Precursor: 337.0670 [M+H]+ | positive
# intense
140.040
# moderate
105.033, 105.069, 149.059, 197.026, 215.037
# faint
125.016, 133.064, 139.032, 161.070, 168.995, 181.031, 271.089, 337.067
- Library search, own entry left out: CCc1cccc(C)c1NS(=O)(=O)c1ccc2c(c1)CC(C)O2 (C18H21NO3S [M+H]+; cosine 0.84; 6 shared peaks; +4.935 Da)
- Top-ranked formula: C15H16N2O3S2
- Deduce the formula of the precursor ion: C15H17N2O3S2+
- Major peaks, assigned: 197.026 C9H9O3S+; 140.040 C6H8N2S+; 105.033 C7H5O+
- Which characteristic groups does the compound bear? sulfonamide, thioether, benzene ring, pyridine
- What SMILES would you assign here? c1cc(SC)cnc1NS(=O)(=O)c1cccc2c1OCCC2
- Instrument: Orbitrap ID-X
- Collision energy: NCE 30
